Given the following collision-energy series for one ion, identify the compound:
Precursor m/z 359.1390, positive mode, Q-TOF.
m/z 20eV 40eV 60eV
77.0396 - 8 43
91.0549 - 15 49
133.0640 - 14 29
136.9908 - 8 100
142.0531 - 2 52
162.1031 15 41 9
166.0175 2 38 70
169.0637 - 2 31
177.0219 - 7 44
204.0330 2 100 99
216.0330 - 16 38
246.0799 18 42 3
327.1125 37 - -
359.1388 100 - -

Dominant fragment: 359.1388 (C17H20ClN6O+) at low energy, 136.9908 (C6H2ClN2+) at high energy.
Question: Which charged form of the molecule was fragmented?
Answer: [M+H]+
Question: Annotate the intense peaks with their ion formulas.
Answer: 327.1125 C16H16ClN6+, 246.0799 C13H13ClN3+, 216.0330 C11H7ClN3+, 204.0330 C10H7ClN3+, 177.0219 C9H6ClN2+, 166.0175 C7H5ClN3+, 162.1031 C9H12N3+, 142.0531 C9H6N2+
Question: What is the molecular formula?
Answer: C17H19ClN6O
Question: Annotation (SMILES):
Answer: Clc1ccc(N2CC(c3nc(COC)n[nH]3)C(C3CC3)C2)nc1C#N
